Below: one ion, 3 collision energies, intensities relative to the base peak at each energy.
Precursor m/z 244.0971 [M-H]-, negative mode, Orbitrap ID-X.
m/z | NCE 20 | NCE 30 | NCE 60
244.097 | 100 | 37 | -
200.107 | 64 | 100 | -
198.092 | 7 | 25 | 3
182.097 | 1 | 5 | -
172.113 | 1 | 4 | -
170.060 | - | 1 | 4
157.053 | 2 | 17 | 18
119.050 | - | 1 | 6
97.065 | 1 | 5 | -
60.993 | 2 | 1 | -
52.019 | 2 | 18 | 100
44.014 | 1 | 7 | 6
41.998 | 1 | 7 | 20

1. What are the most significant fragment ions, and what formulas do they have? 200.107 C13H14NO-, 198.092 C13H12NO-, 157.053 C10H7NO-, 41.998 CNO-
2. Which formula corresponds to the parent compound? C14H15NO3
3. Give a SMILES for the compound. O=C(O)C1C2CCC(C2)N1C(=O)c1ccccc1
